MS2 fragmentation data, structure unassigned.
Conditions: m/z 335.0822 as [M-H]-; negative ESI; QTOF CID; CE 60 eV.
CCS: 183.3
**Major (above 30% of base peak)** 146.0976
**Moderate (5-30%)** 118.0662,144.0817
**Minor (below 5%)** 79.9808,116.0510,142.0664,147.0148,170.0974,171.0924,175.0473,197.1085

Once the [M-H]- adduct is accounted for, M = 335.0822 + 1.0073 = 336.0895 Da.
93 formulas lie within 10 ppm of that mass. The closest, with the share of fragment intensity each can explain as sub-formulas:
C14H16N4O4S +0.7 ppm, 100%
C12H18FN2O6P +2.5 ppm, 100%
C11H17FN4O5S -2.7 ppm, 100%
C7H13F5N8S -2.8 ppm, 99%
Tied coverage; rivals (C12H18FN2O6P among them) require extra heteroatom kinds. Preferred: C14H16N4O4S, +0.7 ppm, RDBE 9.
Fragment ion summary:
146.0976 C10H12N-, loss of C4H3N3O4S
144.0817 C10H10N-, loss of C4H5N3O4S
118.0662 C8H8N-, loss of C6H7N3O4S
These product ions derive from Cn1nncc1S(=O)(=O)Nc1cc2c(cc1C(=O)O)CCCC2, molecular formula C14H16N4O4S.
